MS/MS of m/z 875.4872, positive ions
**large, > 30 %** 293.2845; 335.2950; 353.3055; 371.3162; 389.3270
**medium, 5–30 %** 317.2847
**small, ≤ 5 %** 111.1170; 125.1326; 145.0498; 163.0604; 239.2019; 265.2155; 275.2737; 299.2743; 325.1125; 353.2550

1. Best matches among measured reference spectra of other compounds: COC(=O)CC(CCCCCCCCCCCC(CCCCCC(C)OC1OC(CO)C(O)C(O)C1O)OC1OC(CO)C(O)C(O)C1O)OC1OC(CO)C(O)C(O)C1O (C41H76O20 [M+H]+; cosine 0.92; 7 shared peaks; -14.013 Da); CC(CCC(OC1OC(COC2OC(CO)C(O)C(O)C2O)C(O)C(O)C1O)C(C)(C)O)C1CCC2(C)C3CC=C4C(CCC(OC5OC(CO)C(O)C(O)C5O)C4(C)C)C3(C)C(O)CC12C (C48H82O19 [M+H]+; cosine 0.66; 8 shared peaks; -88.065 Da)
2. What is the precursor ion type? [M+H]+
3. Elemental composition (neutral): C40H74O20
4. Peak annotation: 389.3270 C22H45O5+; 371.3162 C22H43O4+
5. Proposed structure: OC1C(CO)OC(OC(CCCCCCCCCCCC(CC(=O)O)OC2OC(CO)C(O)C(O)C2O)CCCCCC(C)OC2OC(CO)C(O)C(O)C2O)C(O)C1O
6. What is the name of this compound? 3,15,21-tris[[(2R,3R,4S,5S,6R)-3,4,5-trihydroxy-6-(hydroxymethyl)oxan-2-yl]oxy]docosanoic acid
7. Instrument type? Orbitrap ID-X
8. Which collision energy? 20% (normalized)
